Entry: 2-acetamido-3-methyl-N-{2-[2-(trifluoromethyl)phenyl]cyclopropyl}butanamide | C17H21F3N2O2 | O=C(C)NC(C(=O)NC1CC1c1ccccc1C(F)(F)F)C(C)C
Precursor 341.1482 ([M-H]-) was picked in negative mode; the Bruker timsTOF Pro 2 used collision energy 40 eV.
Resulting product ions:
strong (>30%): 140.0509 [C10H6N-] 145.0268 [C7H4F3-] 299.1386 [C15H18F3N2O-]
medium (5-30%): 133.0457 [C9H6F-] 160.0569 [C10H7FN-] 168.0452 170.0620 239.1178 [C15H15N2O-]
